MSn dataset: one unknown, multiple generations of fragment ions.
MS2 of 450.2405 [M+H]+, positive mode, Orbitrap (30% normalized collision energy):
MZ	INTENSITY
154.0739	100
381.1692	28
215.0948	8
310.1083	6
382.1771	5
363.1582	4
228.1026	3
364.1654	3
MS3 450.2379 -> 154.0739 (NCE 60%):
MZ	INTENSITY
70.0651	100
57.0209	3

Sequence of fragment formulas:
C26H32N3O4+ -(C19H22NO2)-> C7H10N2O2+
formula	C26H31N3O4
class	1-benzopyrans
smiles	C=CC(C)(C)C1(CC2NC(=O)C3CCCN3C2=O)C(=O)Nc2cc3c(cc21)C=CC(C)(C)O3
name	Asperversiamide H
